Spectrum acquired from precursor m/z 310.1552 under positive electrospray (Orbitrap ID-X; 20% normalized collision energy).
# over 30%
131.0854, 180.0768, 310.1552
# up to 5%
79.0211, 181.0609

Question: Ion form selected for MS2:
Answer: [M+H]+
Question: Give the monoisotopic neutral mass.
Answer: 309.1477
Question: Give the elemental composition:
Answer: C18H19N3O2
Question: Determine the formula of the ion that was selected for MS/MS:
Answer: C18H20N3O2+
Question: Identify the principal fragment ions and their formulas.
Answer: 180.0768 C8H10N3O2+; 131.0854 C10H11+
Question: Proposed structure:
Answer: O=C(NC1CCCc2ccccc21)c1cc2c(nn1)CCOC2
